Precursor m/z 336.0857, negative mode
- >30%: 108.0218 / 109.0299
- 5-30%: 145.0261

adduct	[M-H]-
neutral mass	337.0926
candidate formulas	C17H14F3NO3 (+1.2 ppm), C20H16FNOS (-2.0 ppm), C11H15F3N5O2P (+4.2 ppm), C15H11F4N5 (-6.2 ppm); 82 CHNOPSFCl formulas within 10 ppm
formula	C17H14F3NO3
smiles	O=C(NCC1COc2ccccc2O1)c1ccc(C(F)(F)F)cc1
instrument	Bruker timsTOF Pro 2
collision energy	60 eV
ccs	177.5
